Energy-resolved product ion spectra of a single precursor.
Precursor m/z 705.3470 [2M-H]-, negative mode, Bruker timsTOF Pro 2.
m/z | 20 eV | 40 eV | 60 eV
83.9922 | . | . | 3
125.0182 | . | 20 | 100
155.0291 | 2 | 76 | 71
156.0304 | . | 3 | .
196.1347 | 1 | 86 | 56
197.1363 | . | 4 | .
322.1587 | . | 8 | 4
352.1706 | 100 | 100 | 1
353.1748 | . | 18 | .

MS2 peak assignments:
196.1347 C11H18NO2-; 155.0291 C6H7N2OS-; 125.0182 C5H5N2S-
Formula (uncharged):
C17H27N3O3S
Compound:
1-[1-(hydroxymethyl)-3,3,5-trimethylcyclohexyl]-3-{4H,6H,7H-pyrano[4,3-d][1,3]thiazol-2-yl}urea
Best-matching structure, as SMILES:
CC1CC(C)(C)CC(CO)(NC(=O)Nc2nc3c(s2)COCC3)C1
